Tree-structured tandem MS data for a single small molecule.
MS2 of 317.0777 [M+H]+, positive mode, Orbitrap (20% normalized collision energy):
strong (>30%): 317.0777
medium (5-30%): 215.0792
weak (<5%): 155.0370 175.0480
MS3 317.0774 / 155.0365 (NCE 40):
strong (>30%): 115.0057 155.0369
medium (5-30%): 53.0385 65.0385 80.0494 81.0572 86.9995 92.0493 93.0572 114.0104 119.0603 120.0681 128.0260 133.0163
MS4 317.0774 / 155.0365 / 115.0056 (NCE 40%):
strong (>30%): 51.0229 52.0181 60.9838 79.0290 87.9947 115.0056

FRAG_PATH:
C13H13ClF3N4+, minus C6H5F3N2 gives C7H8ClN2+, minus C3H4 gives C4H4ClN2+
formula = C13H12ClF3N4
smiles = FC(F)(F)c1ccc(N2CC(Cn3cc(Cl)cn3)C2)nc1
